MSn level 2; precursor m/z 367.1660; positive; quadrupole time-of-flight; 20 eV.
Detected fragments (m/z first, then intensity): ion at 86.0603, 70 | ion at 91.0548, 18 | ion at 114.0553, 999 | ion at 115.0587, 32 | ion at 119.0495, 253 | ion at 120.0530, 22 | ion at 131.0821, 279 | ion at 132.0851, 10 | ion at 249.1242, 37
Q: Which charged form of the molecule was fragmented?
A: [M+H]+
Q: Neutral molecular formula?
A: C21H22N2O4
Q: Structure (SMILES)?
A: O=C(CCCC(=O)NC1COc2ccccc21)NC1COc2ccccc21
Q: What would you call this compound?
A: N,N'-bis(2,3-dihydro-1-benzofuran-3-yl)pentanediamide
